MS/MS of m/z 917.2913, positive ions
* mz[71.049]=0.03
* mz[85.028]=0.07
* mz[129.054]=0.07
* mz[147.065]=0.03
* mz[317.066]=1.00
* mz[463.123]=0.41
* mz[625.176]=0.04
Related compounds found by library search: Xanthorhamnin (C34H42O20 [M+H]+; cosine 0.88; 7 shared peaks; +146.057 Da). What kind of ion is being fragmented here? [M+H]+. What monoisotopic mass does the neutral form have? 916.2849. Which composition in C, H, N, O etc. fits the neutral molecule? C40H52O24. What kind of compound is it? Phenylpropanoids and polyketides > Flavonoids > Flavonoid glycosides. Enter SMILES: COc1c(OC2OC(C)C(O)C(O)C2O)cc2oc(-c3ccc(O)cc3)c(OC3OC(COC4OC(C)C(O)C(O)C4O)C(O)C(O)C3OC3OC(C)C(O)C(O)C3O)c(=O)c2c1O. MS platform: Orbitrap ID-X. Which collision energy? NCE 20.
